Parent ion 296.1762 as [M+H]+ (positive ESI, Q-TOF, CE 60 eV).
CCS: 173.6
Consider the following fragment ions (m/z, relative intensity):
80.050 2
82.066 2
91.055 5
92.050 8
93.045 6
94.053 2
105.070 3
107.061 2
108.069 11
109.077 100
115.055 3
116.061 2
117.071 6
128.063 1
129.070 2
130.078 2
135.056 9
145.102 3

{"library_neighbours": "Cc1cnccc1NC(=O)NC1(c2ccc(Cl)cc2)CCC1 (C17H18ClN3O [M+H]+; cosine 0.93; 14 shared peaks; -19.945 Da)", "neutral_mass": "295.1685", "formula": "C18H21N3O", "diagnostic_ions": "91.055 = benzyl/tropylium", "groups": "urea; benzene ring; pyridine", "smiles": "Cc1cnccc1NC(=O)NC1CC(C)(C)c2ccccc21"}
